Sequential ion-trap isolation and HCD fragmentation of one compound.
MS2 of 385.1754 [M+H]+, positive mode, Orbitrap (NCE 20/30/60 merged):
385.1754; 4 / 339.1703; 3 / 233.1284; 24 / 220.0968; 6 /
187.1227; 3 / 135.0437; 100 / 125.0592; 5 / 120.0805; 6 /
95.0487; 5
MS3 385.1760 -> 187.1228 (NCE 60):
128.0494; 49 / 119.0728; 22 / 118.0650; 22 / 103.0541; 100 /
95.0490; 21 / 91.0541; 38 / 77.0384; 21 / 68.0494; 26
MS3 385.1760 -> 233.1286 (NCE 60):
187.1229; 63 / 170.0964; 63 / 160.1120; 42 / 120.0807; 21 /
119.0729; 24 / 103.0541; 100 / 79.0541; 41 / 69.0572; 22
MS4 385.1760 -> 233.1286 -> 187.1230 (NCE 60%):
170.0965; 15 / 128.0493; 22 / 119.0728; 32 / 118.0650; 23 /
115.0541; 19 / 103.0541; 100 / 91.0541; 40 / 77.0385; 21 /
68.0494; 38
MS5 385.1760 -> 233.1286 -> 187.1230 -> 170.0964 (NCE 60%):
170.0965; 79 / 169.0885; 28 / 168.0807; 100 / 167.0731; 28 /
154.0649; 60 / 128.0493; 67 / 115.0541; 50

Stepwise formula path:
C21H25N2O5+ -(C9H10O5)-> C12H15N2+
C21H25N2O5+ -(C8H8O3)-> C13H17N2O2+ -(CH2O2)-> C12H15N2+ -(H3N)-> C12H12N+
Formula: C21H24N2O5
Smiles: c1(OC)ccc(C(=O)NCCCC(=O)NC(Cc2ccccc2)C(=O)O)cc1
